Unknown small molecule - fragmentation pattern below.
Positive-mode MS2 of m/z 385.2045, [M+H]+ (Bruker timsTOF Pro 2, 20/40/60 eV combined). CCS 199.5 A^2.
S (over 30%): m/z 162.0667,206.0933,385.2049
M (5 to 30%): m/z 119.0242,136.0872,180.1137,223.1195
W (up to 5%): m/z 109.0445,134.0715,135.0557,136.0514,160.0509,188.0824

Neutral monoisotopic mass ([M+H]+): 385.2045 - 1.0073 = 384.1972 Da
Elemental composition C21H25FN4O2 (+2.8 ppm, RDBE 11), picked from 67 formulas within 10 ppm.
Proposed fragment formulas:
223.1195 C10H15N4O2+, loss of C11H11F
206.0933 C10H12N3O2+, loss of C11H14FN
188.0824 C10H10N3O+, loss of C11H16FNO
180.1137 C9H14N3O+, loss of C12H12FNO
162.0667 C8H8N3O+, loss of C13H18FNO
160.0509 C8H6N3O+, loss of C13H20FNO
136.0872 C7H10N3+, loss of C14H16FNO2
135.0557 C7H7N2O+, loss of C14H19FN2O
119.0242 C6H3N2O+, loss of C15H23FN2O
Observed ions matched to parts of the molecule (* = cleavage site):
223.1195 *NC(=O)Nc1ccc(N2CCOCC2)nc1
206.0933 *C(=O)Nc1ccc(N2CCOCC2)nc1
180.1137 *Nc1ccc(N2CCOCC2)nc1
119.0242 *C(=O)Nc1ccc(*)nc1
This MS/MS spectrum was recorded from O=C(Nc1ccc(N2CCOCC2)nc1)NC1(c2ccc(F)cc2)CCCC1, which has the formula C21H25FN4O2.
